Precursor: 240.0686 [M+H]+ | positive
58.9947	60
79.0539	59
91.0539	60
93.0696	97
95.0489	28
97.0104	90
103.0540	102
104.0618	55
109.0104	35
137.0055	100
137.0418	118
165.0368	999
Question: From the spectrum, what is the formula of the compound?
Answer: C11H13NO3S
Question: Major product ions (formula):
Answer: 165.0368 C9H9OS+, 137.0418 C8H9S+, 137.0055 C7H5OS+, 109.0104 C6H5S+, 97.0104 C5H5S+
Question: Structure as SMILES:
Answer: O=C(O)CNC(=O)c1cc2c(s1)CCCC2
Question: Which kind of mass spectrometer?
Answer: Orbitrap ID-X
Question: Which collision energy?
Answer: 60% (normalized)
